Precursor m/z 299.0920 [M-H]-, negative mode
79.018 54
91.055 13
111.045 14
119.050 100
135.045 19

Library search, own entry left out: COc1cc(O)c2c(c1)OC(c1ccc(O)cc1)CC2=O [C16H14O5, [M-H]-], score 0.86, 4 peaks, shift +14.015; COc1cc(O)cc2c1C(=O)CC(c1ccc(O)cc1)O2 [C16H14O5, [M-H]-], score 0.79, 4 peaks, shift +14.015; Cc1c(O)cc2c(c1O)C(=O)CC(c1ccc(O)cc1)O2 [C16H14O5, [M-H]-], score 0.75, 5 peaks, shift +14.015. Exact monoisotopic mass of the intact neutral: 300.0998. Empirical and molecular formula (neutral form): C17H16O5. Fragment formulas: 135.045 C8H7O2-; 119.050 C8H7O-; 111.045 C6H7O2-. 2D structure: Cc1c(O)c(C)c2c(c1O)C(=O)CC(c1ccc(O)cc1)O2. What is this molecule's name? Farrerol. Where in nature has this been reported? Rhododendron dauricum, Rhododendron farrerae, Bauhinia glauca, Rhododendron spinuliferum and 1 more. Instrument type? Orbitrap ID-X. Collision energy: NCE 60.
